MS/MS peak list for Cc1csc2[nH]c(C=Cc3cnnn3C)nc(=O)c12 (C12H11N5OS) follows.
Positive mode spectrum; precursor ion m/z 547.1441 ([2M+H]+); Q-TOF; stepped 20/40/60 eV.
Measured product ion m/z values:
mass:
150.0363; 187.0327; 203.0284; 204.0341; 205.0432; 217.0439; 246.0702; 274.0757; 547.1446
Relative intensity:
2; 3; 3; 6; 35; 10; 13; 100; 57
annotation:
-; -; -; -; -; -; -; C12H12N5OS+; -
